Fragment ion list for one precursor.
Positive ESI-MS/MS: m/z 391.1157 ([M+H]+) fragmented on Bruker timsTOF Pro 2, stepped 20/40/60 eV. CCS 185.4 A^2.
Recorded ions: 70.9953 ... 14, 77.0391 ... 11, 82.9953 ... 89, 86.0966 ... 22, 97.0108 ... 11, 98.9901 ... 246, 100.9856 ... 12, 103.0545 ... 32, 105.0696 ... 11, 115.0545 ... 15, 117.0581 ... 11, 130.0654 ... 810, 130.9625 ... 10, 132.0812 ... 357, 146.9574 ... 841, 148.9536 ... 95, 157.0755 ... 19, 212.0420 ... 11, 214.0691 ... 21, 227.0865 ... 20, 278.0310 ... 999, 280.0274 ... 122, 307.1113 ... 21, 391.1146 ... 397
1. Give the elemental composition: C19H22N2O3S2
2. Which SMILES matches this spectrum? O=C(NCC1CCC1)C1Cc2ccccc2CN1S(=O)(=O)c1cccs1
